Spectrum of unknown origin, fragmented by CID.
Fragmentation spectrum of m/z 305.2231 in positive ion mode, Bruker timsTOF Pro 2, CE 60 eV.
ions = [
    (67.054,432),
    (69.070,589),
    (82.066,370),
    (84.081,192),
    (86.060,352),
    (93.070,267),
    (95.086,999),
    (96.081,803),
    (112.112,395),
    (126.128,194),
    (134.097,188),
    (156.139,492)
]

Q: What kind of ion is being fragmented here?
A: [M+H]+
Q: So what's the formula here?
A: C18H28N2O2
Q: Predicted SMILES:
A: C1N(CC(=O)Nc2cccc(CC)c2)CCC1(CO)CCC
